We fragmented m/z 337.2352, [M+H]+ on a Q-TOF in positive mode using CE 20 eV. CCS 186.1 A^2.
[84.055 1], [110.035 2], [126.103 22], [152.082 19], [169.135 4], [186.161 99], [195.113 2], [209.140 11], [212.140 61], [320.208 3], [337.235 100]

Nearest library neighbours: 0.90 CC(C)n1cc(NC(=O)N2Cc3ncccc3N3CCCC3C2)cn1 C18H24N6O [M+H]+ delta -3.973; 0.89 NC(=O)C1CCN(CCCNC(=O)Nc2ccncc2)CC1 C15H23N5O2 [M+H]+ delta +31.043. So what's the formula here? C16H28N6O2. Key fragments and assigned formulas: 212.140 C10H18N3O2+; 186.161 C9H20N3O+; 126.103 C6H12N3+. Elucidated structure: CC(C)n1nccc1NC(=O)NCCCN1CCC(C(N)=O)CC1. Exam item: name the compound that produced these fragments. 1-[3-({[1-(propan-2-yl)-1H-pyrazol-5-yl]carbamoyl}amino)propyl]piperidine-4-carboxamide.
